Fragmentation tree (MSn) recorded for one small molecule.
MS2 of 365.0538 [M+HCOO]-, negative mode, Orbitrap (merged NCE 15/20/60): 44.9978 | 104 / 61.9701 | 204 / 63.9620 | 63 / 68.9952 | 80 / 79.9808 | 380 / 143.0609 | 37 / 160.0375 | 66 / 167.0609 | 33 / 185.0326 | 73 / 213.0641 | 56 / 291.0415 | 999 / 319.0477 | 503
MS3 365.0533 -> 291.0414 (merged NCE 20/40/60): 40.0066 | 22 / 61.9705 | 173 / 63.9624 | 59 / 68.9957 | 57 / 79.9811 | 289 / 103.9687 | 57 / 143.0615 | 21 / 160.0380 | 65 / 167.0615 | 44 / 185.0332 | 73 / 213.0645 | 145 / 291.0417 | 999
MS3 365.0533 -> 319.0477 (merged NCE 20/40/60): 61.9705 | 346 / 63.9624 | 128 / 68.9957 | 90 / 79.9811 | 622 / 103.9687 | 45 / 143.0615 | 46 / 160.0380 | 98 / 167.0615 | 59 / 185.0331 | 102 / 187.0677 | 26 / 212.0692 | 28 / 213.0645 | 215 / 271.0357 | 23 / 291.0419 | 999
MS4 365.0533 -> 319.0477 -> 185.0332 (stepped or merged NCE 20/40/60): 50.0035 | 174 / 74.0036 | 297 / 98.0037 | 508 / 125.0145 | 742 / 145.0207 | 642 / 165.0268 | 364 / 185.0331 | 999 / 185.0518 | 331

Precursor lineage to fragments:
C12H12F3N4O4S- -(CH2O2)-> C11H10F3N4O2S-
Formula: C11H11F3N4O2S
Smiles: NS(=O)(=O)CCc1cn(-c2ccccc2C(F)(F)F)nn1
